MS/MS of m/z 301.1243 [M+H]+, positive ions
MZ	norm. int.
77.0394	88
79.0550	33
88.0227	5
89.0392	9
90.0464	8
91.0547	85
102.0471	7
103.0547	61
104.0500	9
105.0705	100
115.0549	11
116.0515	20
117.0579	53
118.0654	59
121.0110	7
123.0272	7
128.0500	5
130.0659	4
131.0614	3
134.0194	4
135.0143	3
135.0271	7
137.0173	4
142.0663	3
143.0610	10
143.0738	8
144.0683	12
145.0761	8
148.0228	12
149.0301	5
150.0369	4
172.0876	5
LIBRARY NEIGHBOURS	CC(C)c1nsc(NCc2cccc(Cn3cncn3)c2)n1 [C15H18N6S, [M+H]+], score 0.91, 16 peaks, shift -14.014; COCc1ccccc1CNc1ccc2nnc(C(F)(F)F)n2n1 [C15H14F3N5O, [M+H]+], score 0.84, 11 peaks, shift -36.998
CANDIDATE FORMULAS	C14H16N6S (+4.4 ppm), C18H20O2S (-4.6 ppm), C10H21FN2O5S (+5.0 ppm), C16H14F2N4 (-5.4 ppm), C13H23F3S2 (-7.7 ppm); 41 CHNOPSFCl formulas within 10 ppm
FORMULA	C14H16N6S
SMILES	CCc1nsc(NCc2cccc(Cn3cncn3)c2)n1
INSTRUMENT	Bruker timsTOF Pro 2
COLLISION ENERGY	60 eV
CCS	162.9
